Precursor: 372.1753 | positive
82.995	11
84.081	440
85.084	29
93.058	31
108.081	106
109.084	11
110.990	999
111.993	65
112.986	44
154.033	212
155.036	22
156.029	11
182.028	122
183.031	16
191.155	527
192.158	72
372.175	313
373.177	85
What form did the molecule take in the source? [M+H]+
Best-fit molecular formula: C20H25N3O2S
Annotate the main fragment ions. 191.155 C12H19N2+; 182.028 C8H8NO2S+; 154.033 C7H8NOS+; 110.990 C5H3OS+; 108.081 C7H10N+; 93.058 C6H7N+; 84.081 C5H10N+
Identify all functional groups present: amide; aniline nitrogen; benzene ring; piperidine; thiophene
Compound: N-(1-{4-[methyl(phenyl)amino]piperidin-1-yl}-1-oxopropan-2-yl)thiophene-2-carboxamide
Structure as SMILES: CC(NC(=O)c1cccs1)C(=O)N1CCC(N(C)c2ccccc2)CC1
Instrument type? Bruker timsTOF Pro 2
CE: 20/40/60 eV combined
Collision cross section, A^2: 182.1
